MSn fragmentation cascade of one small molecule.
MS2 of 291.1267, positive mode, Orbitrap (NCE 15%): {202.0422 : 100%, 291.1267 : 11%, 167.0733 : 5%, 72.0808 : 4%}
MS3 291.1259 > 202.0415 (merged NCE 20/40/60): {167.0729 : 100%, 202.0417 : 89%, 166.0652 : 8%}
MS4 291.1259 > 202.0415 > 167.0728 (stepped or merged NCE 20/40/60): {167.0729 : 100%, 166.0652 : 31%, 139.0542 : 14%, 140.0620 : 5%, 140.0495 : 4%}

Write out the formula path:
C16H20ClN2O+ -(C4H11NO)-> C12H9ClN+ -(Cl)-> C12H9N+
Question: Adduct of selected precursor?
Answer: [M+H]+
Question: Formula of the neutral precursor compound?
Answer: C16H19ClN2O
Question: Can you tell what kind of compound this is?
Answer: Benzylethers
Question: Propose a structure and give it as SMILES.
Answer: CN(C)CCOC(c1ccc(Cl)cc1)c1ccccn1
Question: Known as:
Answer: carbinoxamine
